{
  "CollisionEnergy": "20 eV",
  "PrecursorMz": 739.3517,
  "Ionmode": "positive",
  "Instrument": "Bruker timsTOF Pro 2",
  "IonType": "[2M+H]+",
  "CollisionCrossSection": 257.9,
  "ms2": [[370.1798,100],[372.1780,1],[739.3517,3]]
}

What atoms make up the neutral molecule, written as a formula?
C17H27N3O4S
Top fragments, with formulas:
370.1798 C17H28N3O4S+
